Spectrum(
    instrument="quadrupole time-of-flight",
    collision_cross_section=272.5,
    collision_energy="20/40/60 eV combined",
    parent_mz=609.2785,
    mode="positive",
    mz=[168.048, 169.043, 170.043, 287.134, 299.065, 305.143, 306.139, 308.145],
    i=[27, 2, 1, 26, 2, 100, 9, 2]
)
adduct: [2M+H]+
formula: C15H20N4OS
groups: amide; pyrazole; thiazole
smiles: CC(C)Cc1nc(C(=O)Nc2cc(C3CC3C)n[nH]2)cs1
